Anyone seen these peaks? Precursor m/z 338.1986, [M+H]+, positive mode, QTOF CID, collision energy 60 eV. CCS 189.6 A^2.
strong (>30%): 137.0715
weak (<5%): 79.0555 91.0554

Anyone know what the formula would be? C19H23N5O
2D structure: CCc1c(NC(=O)c2c(C)nn(C)c2C)cnn1-c1cccc(C)c1
